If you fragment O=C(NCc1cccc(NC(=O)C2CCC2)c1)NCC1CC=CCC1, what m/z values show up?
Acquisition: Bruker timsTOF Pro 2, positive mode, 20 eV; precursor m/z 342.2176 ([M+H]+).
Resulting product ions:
95.0857 13 C7H11+
112.1122 55 C7H14N+
188.1074 100 C12H14NO+
205.1340 51 C12H17N2O+
231.1129 5 C13H15N2O2+
342.2177 9 C20H28N3O2+
